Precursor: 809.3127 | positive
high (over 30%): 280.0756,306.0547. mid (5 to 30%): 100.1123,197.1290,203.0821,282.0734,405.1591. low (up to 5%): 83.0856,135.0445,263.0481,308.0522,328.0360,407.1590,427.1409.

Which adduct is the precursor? [2M+H]+. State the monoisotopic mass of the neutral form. 404.1518. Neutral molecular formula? C19H24N4O4S. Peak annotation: 405.1591 C19H25N4O4S+; 100.1123 C6H14N+. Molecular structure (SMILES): COc1ccc(-c2nnc(SC(C)C(=O)NC(=O)NC3CCCCC3)o2)cc1. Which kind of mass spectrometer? Bruker timsTOF Pro 2. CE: 40 eV. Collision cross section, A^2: 285.9.
